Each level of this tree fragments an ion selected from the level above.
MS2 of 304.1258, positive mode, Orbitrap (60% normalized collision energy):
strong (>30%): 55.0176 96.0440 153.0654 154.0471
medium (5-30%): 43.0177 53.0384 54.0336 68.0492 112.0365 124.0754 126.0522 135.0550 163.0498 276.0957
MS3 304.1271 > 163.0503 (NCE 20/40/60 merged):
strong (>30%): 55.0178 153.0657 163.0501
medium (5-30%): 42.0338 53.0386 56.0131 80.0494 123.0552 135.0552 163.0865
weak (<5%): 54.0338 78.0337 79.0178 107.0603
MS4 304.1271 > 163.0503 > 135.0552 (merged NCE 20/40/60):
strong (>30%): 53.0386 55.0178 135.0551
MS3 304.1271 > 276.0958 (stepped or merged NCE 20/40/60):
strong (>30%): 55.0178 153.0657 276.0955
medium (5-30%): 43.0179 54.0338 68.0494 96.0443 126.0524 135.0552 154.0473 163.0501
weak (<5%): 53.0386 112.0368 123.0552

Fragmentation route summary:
C13H17F3N3O2+ -(C5H10F3N)-> C8H7N2O2+ -(CO)-> C7H7N2O+
C13H17F3N3O2+ -(C2H4)-> C11H13F3N3O2+
- Name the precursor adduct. [M+H]+
- Which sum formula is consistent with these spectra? C13H16F3N3O2
- Predicted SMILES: CN(CC(F)(F)F)C(=O)Cn1cnc(C2CCC2)cc1=O
